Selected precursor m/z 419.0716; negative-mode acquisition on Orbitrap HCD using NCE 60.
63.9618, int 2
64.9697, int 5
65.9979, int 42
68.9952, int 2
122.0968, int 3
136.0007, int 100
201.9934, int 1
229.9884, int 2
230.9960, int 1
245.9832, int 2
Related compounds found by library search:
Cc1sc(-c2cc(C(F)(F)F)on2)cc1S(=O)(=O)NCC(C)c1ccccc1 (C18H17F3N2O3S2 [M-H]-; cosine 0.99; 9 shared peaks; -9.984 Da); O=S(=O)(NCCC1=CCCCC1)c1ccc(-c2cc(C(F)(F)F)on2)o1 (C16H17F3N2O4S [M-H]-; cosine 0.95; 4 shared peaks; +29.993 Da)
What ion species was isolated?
[M-H]-
What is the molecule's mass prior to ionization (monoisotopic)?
420.0789
Neutral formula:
C17H19F3N2O3S2
Detected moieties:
sulfonamide, thiophene, trifluoromethyl
Proposed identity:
N-[2-(CYCLOHEX-1-EN-1-YL)ETHYL]-2-METHYL-5-[5-(TRIFLUOROMETHYL)-1,2-OXAZOL-3-YL]THIOPHENE-3-SULFONAMIDE
Compound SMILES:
Cc1sc(-c2cc(C(F)(F)F)on2)cc1S(=O)(=O)NCCC1=CCCCC1
